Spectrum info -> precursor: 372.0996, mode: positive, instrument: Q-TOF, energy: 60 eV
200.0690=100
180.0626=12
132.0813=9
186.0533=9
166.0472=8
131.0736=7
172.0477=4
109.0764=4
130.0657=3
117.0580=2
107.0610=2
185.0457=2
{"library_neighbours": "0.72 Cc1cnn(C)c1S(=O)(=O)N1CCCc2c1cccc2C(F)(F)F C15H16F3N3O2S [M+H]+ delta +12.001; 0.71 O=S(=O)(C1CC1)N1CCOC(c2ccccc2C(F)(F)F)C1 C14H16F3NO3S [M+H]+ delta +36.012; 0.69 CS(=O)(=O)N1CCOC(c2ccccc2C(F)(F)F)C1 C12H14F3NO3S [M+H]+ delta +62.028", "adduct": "[M+H]+", "candidate_formulas": "C16H16F3N3O2S (+2.1 ppm), C18H17ClF3NO2 (+6.3 ppm), C16H13F4N3O3 (+8.1 ppm); 131 CHNOPSFCl formulas within 10 ppm", "formula": "C16H16F3N3O2S", "fragments": "200.0690 C10H9F3N+, 186.0533 C9H7F3N+, 132.0813 C9H10N+, 130.0657 C9H8N+, 109.0764 C6H9N2+", "groups": "aniline nitrogen; sulfonamide; benzene ring; imidazole; trifluoromethyl", "smiles": "O=S(=O)(c1cnc2n1CCC2)N1CCCc2c1cccc2C(F)(F)F", "name": "1-{5H,6H,7H-pyrrolo[1,2-a]imidazole-3-sulfonyl}-5-(trifluoromethyl)-1,2,3,4-tetrahydroquinoline"}
